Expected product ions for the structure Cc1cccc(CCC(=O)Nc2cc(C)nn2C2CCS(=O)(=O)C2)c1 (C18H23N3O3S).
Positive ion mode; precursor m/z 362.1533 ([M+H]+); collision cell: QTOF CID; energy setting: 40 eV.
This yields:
244.144	7% C14H18N3O+
226.134	23% C14H16N3+
218.077	4%
216.080	55%
147.081	6% C10H11O+
129.070	3% C10H9+
124.088	4% C6H10N3+
119.086	74% C9H11+
119.017	32% C4H7O2S+
117.071	5% C9H9+
105.071	53% C8H9+
98.072	100% C4H8N3+
91.055	6% C7H7+
81.045	3% C4H5N2+
77.039	2% C6H5+
